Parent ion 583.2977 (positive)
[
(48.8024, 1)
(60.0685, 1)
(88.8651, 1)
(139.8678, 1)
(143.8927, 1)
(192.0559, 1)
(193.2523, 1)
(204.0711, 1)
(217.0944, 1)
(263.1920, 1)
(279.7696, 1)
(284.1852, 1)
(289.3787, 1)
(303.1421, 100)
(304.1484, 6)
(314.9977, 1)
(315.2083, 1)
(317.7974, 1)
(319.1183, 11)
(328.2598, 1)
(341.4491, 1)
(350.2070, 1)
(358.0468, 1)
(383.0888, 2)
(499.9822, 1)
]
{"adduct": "[2M+Na]+", "formula": "C13H20N4O3", "fragments": "303.1421 C13H20N4NaO3+", "smiles": "CCOC1CC1C(=O)N1CCC(n2cn[nH]c2=O)CC1", "instrument": "Bruker timsTOF Pro 2", "collision_energy": "20/40/60 eV combined", "ccs": "219.3"}
